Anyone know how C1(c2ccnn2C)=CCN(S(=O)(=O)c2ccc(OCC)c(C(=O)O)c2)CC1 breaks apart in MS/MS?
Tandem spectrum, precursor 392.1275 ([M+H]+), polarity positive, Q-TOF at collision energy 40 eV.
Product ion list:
121.077 22 | 135.092 100 | 137.024 28 | 148.087 90 | 162.103 60 | 165.055 17 | 229.017 21
CCS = 192.5
